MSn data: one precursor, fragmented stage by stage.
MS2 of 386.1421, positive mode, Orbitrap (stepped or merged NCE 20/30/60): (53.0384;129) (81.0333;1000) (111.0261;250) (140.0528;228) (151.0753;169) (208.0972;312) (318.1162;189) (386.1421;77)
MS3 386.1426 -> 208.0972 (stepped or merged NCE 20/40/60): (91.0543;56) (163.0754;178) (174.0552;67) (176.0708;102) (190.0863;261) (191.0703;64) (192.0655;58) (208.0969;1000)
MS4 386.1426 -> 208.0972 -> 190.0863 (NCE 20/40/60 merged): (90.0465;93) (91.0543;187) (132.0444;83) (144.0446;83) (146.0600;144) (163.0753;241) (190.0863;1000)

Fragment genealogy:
C21H24NO4S+ -(C10H10OS)-> C11H14NO3+ -(H2O)-> C11H12NO2+
1. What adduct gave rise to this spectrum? [M+H]+
2. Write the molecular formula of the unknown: C21H23NO4S
3. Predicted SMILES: COc1ccc(CC(=O)N(CCc2cccs2)Cc2ccco2)cc1OC
